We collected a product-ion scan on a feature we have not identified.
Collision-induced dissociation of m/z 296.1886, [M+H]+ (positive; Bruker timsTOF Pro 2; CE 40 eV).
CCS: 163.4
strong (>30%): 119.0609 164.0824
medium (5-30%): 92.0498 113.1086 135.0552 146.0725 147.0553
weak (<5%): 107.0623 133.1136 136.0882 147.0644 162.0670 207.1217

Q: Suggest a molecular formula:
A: C14H22FN5O
Q: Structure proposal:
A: CC1(F)CNCCN(C(=O)c2cn[nH]c2C2CCNC2)C1
